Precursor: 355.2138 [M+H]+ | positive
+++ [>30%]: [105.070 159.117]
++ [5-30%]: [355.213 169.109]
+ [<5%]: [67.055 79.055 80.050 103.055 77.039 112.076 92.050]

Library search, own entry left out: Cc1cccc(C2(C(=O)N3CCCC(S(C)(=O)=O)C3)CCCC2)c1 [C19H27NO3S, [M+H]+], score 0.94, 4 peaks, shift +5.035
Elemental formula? C20H26N4O2
Identify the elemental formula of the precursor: C20H27N4O2+
In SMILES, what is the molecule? COC1CN(C(=O)C2(c3cccc(C)c3)CCCC2)CC1c1c[nH]nn1
MS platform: Bruker timsTOF Pro 2
CE: 20/40/60 eV combined
Collision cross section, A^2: 183.7
